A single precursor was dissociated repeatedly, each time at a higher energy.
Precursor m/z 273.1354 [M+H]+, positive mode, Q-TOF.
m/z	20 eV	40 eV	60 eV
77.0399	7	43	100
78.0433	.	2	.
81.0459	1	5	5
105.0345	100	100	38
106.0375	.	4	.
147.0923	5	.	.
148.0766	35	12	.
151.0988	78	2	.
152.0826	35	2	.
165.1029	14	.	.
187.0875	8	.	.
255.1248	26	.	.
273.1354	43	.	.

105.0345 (C7H5O+) rules the low-energy spectrum, and 77.0399 (C6H5+) rules the high-energy one.
{"fragments": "255.1248 C14H15N4O+, 165.1029 C9H13N2O+, 152.0826 C7H10N3O+, 151.0988 C7H11N4+, 148.0766 C9H10NO+, 105.0345 C7H5O+, 77.0399 C6H5+", "formula": "C14H16N4O2", "smiles": "O=C(Cn1cccn1)NCCNC(=O)c1ccccc1"}
